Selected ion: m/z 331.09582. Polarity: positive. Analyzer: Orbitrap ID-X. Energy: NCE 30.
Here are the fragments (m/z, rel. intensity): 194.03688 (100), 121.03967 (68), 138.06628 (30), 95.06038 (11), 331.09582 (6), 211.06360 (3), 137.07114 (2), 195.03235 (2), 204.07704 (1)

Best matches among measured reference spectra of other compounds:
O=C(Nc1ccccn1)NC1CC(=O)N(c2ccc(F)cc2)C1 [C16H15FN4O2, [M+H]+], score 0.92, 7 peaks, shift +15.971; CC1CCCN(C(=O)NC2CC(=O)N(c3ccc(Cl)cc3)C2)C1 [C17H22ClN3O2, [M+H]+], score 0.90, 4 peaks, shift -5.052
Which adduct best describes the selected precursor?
[M+H]+
Computed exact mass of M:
330.0884
Which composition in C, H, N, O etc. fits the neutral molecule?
C16H15ClN4O2
What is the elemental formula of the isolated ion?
C16H16ClN4O2+
Which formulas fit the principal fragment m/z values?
211.06360 C10H12ClN2O+, 194.03688 C10H9ClNO+, 138.06628 C6H8N3O+, 121.03967 C6H5N2O+, 95.06038 C5H7N2+
Annotated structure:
O=C(Nc1cccnc1)NC1CC(=O)N(c2ccc(Cl)cc2)C1
